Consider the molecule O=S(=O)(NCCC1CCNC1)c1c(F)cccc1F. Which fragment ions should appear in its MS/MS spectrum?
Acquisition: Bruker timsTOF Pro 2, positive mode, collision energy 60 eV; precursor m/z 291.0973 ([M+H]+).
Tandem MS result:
68.0511 / 6 C4H6N+
79.0552 / 4
80.0503 / 5
82.0663 / 9 C5H8N+
93.0138 / 6 C6H2F+
96.0817 / 16 C6H10N+
98.0974 / 33 C6H12N+
101.0208 / 37
113.0206 / 100 C6H3F2+
129.0155 / 56
141.0268 / 20
176.9825 / 15 C6H3F2O2S+
Ion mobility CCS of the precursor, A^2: 160.5
